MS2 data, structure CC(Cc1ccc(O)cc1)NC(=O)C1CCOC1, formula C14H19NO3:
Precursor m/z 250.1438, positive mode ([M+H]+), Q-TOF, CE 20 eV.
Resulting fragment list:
99.045 <4> [C5H7O2+] 107.050 <37> [C7H7O+] 135.081 <100> [C9H11O+] 152.108 <8> [C9H14NO+] 250.145 <12> [C14H20NO3+]
Collision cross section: 156.2
